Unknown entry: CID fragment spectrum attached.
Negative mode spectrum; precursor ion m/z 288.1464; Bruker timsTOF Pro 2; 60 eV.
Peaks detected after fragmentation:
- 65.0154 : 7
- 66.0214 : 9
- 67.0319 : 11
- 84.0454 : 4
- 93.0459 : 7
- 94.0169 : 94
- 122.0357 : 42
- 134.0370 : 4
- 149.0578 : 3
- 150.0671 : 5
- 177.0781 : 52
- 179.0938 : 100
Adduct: [M-H]-
Neutral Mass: 289.1539
Fragments: 179.0938 C8H11N4O-; 177.0781 C8H9N4O-; 122.0357 C5H4N3O-
Formula: C14H19N5O2
Name: 1-[(3,5-dimethyl-1,2-oxazol-4-yl)methyl]-4-(1H-pyrazole-4-carbonyl)piperazine
Smiles: Cc1noc(C)c1CN1CCN(C(=O)c2cn[nH]c2)CC1
